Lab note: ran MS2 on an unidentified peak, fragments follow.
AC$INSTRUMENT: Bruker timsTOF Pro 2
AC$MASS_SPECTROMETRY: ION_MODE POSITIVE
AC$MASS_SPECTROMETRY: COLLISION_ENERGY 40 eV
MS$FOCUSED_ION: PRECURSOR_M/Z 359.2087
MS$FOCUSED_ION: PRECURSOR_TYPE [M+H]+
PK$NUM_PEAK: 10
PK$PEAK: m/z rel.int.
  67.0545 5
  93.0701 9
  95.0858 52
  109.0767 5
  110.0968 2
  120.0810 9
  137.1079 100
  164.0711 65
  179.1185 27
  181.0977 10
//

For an [M+H]+ ion, the uncharged species has mass 359.2087 - 1.0073 = 358.2014 Da.
Formula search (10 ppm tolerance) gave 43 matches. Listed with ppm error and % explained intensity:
C16H27FN4O4 -0.6 ppm, 100%
C17H31N2O4P -2.0 ppm, 100%
C19H26N4O3 +2.6 ppm, 100%
Coverage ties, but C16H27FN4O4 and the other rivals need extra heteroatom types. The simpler C19H26N4O3 is right (+2.6 ppm; RDBE 9).
Interpreting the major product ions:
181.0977 C9H13N2O2+, loss of C10H14N2O
179.1185 C10H15N2O+, loss of C9H12N2O2
164.0711 C9H10NO2+, loss of C10H17N3O
137.1079 C8H13N2+, loss of C11H14N2O3
95.0858 C7H11+, loss of C12H16N4O3
Putative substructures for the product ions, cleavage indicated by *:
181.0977 *NC(=O)c1noc2c1CCCCC2
179.1185 *C1(c2noc(C)n2)CCCCCC1
164.0711 *C(=O)c1noc2c1CCCCC2
95.0858 *C1(*)CCCCCC1
All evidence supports C19H26N4O3 with the connectivity Cc1nc(C2(NC(=O)c3noc4c3CCCCC4)CCCCCC2)no1.
